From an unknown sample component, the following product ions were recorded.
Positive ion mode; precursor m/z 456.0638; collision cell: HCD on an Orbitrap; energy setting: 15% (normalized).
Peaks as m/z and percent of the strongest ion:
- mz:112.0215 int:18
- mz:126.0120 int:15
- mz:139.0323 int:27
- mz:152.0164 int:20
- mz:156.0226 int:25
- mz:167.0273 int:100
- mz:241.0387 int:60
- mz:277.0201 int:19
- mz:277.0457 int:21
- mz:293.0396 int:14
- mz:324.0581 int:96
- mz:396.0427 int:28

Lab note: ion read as [M+H]+, so M = 456.0638 - 1.0073 = 455.0565 Da.
The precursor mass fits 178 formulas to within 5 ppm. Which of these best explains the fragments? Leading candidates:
C19H13F4N3O4S +0.5 ppm, 100%
C16H17N5O7S2 -0.9 ppm, 100%
C17H15F6N3OS2 +1.0 ppm, 100%
C12H13F4N9O2S2 -1.0 ppm, 100%
Result: C16H17N5O7S2 (-0.9 ppm, RDBE 11). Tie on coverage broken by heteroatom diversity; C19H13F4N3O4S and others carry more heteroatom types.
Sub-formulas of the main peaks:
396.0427 C14H14N5O5S2+, loss of acetic acid (C2H4O2)
324.0581 C12H14N5O2S2+, loss of C4H4O5
241.0387 C8H9N4O3S+, loss of C8H9NO4S
167.0273 C7H7N2OS+, loss of C9H11N3O6S
156.0226 C5H6N3OS+, loss of C11H12N2O6S
Classification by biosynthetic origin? Amino acids and Peptides > β-lactams
Which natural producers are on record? Melodinus khasianus, Melodinus cochinchinensis
This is cefotaxime (C16H17N5O7S2): CON=C(C(=O)NC1C(=O)N2C(C(=O)O)=C(COC(C)=O)CSC12)c1csc(N)n1
